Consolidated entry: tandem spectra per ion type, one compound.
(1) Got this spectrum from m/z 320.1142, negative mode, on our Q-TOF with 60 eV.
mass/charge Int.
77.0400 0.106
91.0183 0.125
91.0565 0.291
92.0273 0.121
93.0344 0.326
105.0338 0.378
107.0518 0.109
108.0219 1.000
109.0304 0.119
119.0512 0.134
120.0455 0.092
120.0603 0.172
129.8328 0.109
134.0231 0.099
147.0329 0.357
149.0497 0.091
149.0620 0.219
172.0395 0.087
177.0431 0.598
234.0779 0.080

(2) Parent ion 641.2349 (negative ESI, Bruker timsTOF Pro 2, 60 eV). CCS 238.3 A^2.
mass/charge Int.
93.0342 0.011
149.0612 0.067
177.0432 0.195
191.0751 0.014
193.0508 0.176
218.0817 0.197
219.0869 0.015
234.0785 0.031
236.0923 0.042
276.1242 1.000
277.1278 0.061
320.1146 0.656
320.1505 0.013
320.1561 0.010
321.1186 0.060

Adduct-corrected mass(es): 321.1215 from 320.1142 as [M-H]-; 321.1211 from 641.2349 as [2M-H]-.
Give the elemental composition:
C16H19NO6
Assigned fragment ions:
from the [2M-H]- precursor, 320.1146 C16H18NO6-, 276.1242 C15H18NO4-, 218.0817 C12H12NO3-, 193.0508 C10H9O4-, 177.0432 C9H7NO3-
What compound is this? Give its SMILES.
C1CN(C(=O)c2ccc3c(c2)OCCCO3)C(CC(=O)O)CO1
